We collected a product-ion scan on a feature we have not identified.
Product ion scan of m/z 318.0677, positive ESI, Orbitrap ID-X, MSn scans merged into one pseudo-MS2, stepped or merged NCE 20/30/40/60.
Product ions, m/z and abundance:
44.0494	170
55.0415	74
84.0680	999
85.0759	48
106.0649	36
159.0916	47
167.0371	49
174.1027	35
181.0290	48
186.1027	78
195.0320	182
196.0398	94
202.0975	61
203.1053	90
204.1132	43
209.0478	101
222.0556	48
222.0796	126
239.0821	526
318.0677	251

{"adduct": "[M+H]+", "formula": "C12H16ClN3O3S", "smiles": "Cc1c(OCC2=NCCN2)ccc(Cl)c1NS(C)(=O)=O", "name": "Dabuzalgron"}
